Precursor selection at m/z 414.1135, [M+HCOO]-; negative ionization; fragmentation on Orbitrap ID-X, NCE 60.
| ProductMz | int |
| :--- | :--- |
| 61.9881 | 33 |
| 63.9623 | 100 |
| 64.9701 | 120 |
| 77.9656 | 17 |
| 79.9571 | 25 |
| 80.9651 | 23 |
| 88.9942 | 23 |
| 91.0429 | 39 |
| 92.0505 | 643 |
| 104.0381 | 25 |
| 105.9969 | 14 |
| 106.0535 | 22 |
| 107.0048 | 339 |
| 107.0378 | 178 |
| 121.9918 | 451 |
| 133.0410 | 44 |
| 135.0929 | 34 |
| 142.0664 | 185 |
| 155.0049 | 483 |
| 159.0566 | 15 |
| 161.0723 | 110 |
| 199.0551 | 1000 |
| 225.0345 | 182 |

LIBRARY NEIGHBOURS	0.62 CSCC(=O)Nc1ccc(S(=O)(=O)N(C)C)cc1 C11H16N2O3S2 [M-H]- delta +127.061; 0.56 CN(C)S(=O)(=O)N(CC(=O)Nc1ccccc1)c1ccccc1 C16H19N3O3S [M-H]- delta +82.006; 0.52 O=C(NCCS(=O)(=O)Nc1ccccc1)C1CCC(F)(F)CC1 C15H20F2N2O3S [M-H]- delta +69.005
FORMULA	C19H19N3O3S
GROUPS	sulfonamide; urea; benzene ring
SMILES	CCNS(=O)(=O)c1ccc(NC(=O)Nc2cccc3ccccc23)cc1
